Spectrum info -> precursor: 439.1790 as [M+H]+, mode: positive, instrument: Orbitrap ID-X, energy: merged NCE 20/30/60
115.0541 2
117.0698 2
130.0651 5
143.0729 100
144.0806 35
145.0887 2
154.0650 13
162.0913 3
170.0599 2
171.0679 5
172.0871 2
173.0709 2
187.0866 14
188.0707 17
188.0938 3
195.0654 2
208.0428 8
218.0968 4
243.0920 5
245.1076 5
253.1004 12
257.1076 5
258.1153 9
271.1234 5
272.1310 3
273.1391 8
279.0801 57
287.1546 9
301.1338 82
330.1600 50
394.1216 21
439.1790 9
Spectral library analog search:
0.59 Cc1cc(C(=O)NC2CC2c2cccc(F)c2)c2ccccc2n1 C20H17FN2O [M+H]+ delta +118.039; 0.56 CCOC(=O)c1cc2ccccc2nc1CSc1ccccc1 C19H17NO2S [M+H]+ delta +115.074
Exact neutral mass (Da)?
438.1726
Suggest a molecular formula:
C23H26N4O3S
Exercise: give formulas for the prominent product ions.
301.1338 C20H17N2O+; 279.0801 C13H15N2O3S+; 143.0729 C10H9N+
Assigned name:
5-(DIMETHYLSULFAMOYL)-1-ETHYL-N-[2-(1H-INDOL-3-YL)ETHYL]-1H-INDOLE-2-CARBOXAMIDE
Structure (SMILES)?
c12ccccc1c(CCNC(=O)c1cc3cc(S(=O)(=O)N(C)C)ccc3n1CC)c[nH]2
